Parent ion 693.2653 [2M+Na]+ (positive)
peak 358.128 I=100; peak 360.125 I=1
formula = C18H17N5O2
fragments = 358.128 C18H17N5NaO2+
instrument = Bruker timsTOF Pro 2
collision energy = 40 eV
ccs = 278.7
